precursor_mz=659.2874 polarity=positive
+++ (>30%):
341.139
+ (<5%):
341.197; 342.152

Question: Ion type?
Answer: [2M+Na]+
Question: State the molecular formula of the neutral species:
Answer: C16H19FN4O2
Question: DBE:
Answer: 9
Question: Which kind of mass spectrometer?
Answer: Bruker timsTOF Pro 2
Question: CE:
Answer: 40 eV
Question: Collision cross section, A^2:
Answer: 244.4
